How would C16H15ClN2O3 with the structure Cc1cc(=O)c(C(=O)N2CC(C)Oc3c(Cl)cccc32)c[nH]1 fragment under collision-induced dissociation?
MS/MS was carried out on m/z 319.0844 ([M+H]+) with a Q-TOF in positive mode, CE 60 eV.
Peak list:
67.019 6
70.029 3
80.050 71
92.050 65
93.034 3
95.014 6
108.045 47
136.040 100
